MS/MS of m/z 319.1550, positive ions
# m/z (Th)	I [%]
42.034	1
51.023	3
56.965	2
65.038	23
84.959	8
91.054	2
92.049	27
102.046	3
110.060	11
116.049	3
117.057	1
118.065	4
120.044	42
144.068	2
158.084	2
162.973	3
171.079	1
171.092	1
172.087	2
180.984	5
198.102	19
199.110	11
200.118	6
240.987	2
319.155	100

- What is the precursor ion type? [M+H]+
- What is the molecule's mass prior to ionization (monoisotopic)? 318.1481
- Formula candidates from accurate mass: C9H16F2N10O (+0.2 ppm), C19H18N4O (-1.1 ppm), C13H23ClF4N2 (-2.7 ppm), C14H18F4N4 (+3.0 ppm), C12H15FN10 (+3.8 ppm); 21 CHNOPSFCl formulas within 5 ppm
- Molecular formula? C19H18N4O
- Key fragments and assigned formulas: 200.118 C12H14N3+; 199.110 C12H13N3+; 198.102 C12H12N3+; 120.044 C7H6NO+; 92.049 C6H6N+
- Predicted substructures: amide; benzene ring; pyridine; imidazole
- Putative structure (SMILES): Cc1ccc(C(=O)N2CCCn3cc(-c4ccccc4)nc32)cn1
- So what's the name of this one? 2-METHYL-5-{2-PHENYL-5H,6H,7H,8H-IMIDAZO[1,2-A]PYRIMIDINE-8-CARBONYL}PYRIDINE
- MS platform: Orbitrap ID-X, MSn scans merged into one pseudo-MS2
- Collision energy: merged NCE 15/20/40/45/60
